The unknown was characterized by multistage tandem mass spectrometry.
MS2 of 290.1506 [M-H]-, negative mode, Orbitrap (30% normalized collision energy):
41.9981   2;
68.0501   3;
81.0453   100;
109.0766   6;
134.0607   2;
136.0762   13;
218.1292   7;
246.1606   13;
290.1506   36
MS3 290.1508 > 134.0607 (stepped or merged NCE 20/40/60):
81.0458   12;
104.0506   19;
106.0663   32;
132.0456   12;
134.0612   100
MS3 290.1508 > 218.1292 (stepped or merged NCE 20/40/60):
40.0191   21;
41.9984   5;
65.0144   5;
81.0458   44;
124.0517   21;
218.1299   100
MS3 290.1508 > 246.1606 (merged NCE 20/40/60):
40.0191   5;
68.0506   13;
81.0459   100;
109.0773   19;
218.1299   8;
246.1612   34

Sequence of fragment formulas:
C15H20N3O3- -(C7H12N2O2)-> C8H8NO-
C15H20N3O3- -(C3H4O2)-> C12H16N3O-
C15H20N3O3- -(CO2)-> C14H20N3O-
Q: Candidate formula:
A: C15H21N3O3
Q: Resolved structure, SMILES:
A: CCn1nc(C)cc1C(=O)N1CCC2(CC1)CC2C(=O)O
